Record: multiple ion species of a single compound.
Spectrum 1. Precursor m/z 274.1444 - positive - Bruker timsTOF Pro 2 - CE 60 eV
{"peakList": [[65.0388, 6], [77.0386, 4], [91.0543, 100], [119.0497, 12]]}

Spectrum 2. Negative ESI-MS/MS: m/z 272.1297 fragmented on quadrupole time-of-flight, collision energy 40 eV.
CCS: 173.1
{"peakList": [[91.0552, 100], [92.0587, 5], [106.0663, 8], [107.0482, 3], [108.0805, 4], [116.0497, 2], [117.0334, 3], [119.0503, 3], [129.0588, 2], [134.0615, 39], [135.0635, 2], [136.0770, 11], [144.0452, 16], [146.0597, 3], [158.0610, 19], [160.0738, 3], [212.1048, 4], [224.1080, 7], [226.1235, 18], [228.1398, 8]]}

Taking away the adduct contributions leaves 273.1371 from 274.1444 as [M+H]+, 273.1370 from 272.1297 as [M-H]-.
Formula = C16H19NO3
Fragments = from the [M-H]- precursor, 226.1235 C15H16NO-; 158.0610 C10H8NO-; 144.0452 C9H6NO-; 134.0615 C8H8NO-; 91.0552 C7H7-
Smiles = Cc1ccccc1C(=O)N1CCC2(CC1)CC2C(=O)O
